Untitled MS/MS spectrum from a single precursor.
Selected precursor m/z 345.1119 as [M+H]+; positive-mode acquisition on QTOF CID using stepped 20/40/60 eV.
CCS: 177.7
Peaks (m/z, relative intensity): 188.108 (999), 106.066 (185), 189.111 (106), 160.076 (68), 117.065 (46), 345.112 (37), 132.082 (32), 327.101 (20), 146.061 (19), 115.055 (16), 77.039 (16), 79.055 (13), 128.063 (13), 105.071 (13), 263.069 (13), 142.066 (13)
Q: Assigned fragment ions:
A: 188.108 C12H14NO+; 160.076 C10H10NO+; 132.082 C9H10N+; 106.066 C7H8N+
Q: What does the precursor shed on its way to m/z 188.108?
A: C5H4ClN3O
Q: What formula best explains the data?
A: C17H17ClN4O2
Q: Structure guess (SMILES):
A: O=C(NCc1cccc(NC(=O)C2CCC2)c1)c1ncncc1Cl
